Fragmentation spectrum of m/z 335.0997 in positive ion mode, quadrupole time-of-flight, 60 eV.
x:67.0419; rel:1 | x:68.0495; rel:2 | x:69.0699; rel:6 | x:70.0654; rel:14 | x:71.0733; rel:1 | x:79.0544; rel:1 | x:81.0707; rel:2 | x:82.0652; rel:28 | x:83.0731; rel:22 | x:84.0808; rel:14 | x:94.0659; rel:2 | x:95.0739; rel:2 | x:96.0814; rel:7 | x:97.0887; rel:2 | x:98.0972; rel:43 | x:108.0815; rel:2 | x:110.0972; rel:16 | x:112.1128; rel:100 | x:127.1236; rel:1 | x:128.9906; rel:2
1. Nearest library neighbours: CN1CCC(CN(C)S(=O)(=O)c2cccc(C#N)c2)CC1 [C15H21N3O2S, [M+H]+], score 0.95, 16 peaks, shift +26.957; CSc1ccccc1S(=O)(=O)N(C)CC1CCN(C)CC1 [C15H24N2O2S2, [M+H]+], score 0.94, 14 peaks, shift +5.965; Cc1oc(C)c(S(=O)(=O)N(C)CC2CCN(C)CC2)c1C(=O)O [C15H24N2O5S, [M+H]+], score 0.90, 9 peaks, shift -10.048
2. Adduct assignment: [M+H]+
3. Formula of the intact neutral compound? C14H20ClFN2O2S
4. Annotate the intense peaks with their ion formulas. 112.1128 C7H14N+; 98.0972 C6H12N+; 82.0652 C5H8N+
5. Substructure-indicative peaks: 84.0808 = tetrahydropyridinium (piperidine type)
6. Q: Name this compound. 2-chloro-4-fluoro-N-methyl-N-[(1-methylpiperidin-4-yl)methyl]benzene-1-sulfonamide
7. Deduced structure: CN1CCC(CN(C)S(=O)(=O)c2ccc(F)cc2Cl)CC1
